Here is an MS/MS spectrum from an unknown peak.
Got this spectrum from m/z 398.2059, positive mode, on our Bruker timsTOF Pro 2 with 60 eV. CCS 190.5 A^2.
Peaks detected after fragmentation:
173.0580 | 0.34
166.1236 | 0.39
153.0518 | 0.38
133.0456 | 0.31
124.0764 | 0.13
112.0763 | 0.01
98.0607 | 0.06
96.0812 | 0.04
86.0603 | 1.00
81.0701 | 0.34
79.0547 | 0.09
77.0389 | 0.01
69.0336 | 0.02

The [M+H]+ assignment implies a neutral mass of 398.2059 - 1.0073 = 397.1986 Da.
For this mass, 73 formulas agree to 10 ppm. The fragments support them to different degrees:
C15H24FN9O3 0.0 ppm, 100%
C17H27F4N3O3 -0.6 ppm, 100%
C16H28N7O3P -1.3 ppm, 100%
C20H26F3N3O2 +2.3 ppm, 100%
C18H23N9O2 +2.9 ppm, 100%
Spectrum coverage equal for C20H26F3N3O2 and C18H23N9O2. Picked C20H26F3N3O2, +2.3 ppm, RDBE 8.
Key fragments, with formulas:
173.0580 C9H8F3+, loss of C11H19N3O2
98.0607 C5H8NO+, loss of C15H19F3N2O
96.0812 C6H10N+, loss of C14H17F3N2O2
86.0603 C4H8NO+, loss of C16H19F3N2O
81.0701 C6H9+, loss of C14H18F3N3O2
79.0547 C6H7+, loss of C14H20F3N3O2
Taken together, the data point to O=C(NCc1ccccc1CC(F)(F)F)NC1CCCC(N2CCCC2=O)C1 (C20H26F3N3O2).
